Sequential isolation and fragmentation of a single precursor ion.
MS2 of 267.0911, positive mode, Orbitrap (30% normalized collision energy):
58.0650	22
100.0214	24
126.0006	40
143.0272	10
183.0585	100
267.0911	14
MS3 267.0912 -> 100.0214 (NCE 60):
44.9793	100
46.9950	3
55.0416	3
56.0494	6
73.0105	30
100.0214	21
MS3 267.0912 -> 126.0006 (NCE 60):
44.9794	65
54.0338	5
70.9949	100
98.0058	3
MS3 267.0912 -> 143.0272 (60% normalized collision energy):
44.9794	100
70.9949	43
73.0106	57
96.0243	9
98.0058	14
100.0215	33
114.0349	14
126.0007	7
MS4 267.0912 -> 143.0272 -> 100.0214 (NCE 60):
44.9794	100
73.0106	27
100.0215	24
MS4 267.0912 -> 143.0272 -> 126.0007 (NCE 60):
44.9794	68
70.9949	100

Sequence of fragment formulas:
C11H15N4O2S+ -(C7H9N3O2)-> C4H6NS+
C11H15N4O2S+ -(C6H11N3O)-> C5H4NOS+
C11H15N4O2S+ -(C6H8N2O)-> C5H7N2OS+ -(CHNO)-> C4H6NS+
C11H15N4O2S+ -(C6H8N2O)-> C5H7N2OS+ -(H3N)-> C5H4NOS+
Adduct: [M+H]+
Formula: C11H14N4O2S
Smiles: Cc1nc(C(C)(C)NC(=O)c2scnc2C)no1
